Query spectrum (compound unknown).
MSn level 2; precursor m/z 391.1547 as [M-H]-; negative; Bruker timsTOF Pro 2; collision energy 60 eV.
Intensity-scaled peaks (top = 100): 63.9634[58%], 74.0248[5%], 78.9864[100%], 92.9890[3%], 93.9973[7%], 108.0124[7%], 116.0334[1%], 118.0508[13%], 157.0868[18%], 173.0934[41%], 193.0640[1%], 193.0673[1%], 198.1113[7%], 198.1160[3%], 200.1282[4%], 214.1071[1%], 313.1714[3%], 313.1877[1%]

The [M-H]- assignment implies a neutral mass of 391.1547 + 1.0073 = 392.1620 Da.
Considering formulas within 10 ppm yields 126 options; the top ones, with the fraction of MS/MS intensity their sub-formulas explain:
C11H25N10O2PS -0.1 ppm, 100%
C16H28N2O7S +0.6 ppm, 100%
C11H29ClN6O5S +2.8 ppm, 100%
Equal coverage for C16H28N2O7S and C11H25N10O2PS in the MS/MS; the formula we report is C16H28N2O7S (+0.6 ppm, RDBE 4).
Interpreting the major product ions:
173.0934 C7H13N2O3-, loss of C9H14O4S
157.0868 C8H13O3-, loss of C8H14N2O4S
118.0508 C4H8NO3-, loss of C12H19NO4S
78.9864 CH3O2S-, loss of C15H24N2O5
63.9634 O2S-, loss of C16H27N2O5
Suggested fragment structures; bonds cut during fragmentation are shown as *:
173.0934 *N1CCOC(CN(*)CC(=O)O)C1
78.9864 *S(C)(=O)=O
Structure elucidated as CS(=O)(=O)N(CC(=O)O)CC1CN(C(=O)COC2CCCCC2)CCO1; its formula is C16H28N2O7S.
